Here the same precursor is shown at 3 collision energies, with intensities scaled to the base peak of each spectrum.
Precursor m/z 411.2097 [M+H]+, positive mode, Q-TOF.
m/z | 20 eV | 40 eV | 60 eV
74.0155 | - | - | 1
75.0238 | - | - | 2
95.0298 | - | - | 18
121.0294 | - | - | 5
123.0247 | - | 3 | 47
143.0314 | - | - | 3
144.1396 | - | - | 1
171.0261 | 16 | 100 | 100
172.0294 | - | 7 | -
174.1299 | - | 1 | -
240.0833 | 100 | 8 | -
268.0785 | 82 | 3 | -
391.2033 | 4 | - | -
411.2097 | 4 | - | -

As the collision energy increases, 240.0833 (C12H12F2NO2+) gives way to 171.0261 (C8H5F2O2+) as the dominant ion.
Interpreted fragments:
268.0785 C13H12F2NO3+, 240.0833 C12H12F2NO2+, 171.0261 C8H5F2O2+
Empirical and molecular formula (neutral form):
C21H28F2N2O4
What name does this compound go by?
3-(1-{1-[2-(difluoromethoxy)benzoyl]pyrrolidine-2-carbonyl}piperidin-4-yl)propan-1-ol
Identify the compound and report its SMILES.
O=C(C1CCCN1C(=O)c1ccccc1OC(F)F)N1CCC(CCCO)CC1
